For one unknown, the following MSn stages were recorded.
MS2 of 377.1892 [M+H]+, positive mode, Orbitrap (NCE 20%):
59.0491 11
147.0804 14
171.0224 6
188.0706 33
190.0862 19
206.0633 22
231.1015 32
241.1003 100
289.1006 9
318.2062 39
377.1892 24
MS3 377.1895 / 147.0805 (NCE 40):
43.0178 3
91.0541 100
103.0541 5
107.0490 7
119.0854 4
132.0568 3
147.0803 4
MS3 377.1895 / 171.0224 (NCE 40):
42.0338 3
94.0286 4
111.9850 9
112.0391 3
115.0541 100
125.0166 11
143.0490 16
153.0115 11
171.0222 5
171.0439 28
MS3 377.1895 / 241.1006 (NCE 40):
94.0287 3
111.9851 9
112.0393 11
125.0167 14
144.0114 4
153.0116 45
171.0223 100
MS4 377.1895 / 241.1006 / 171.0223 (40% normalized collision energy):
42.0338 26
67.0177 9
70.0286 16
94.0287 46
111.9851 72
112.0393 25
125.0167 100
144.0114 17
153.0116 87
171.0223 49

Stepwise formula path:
C20H29N2O3S+, minus C10H18N2O2S gives C10H11O+
C20H29N2O3S+, minus C14H22O gives C6H7N2O2S+
C20H29N2O3S+, minus C9H12O gives C11H17N2O2S+, minus C5H10 gives C6H7N2O2S+
Formula: C20H28N2O3S
Smiles: CCCCCOC(=O)C1=C(C)NC(=S)NC1c1ccccc1OCCC
Name: pentyl 6-methyl-4-[2-(propyloxy)phenyl]-2-thioxo-1,2,3,4-tetrahydropyrimidine-5-carboxylate
